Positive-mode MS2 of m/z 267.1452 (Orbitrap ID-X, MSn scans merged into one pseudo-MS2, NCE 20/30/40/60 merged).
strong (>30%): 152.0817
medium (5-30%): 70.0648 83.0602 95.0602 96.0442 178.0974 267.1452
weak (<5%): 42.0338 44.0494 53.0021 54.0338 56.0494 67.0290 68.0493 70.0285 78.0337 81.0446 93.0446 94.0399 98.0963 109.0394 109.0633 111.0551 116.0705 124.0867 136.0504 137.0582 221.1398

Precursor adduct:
[M+H]+
Molecular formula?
C12H18N4O3
MS2 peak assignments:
178.0974 C9H12N3O+; 152.0817 C7H10N3O+; 96.0442 C5H6NO+; 95.0602 C5H7N2+; 83.0602 C4H7N2+
Which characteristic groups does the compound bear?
carboxylic acid, methoxy, tertiary amine, piperazine, pyrimidine
Resolved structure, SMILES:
COc1ccnc(N2CCN(C(C)C(=O)O)CC2)n1
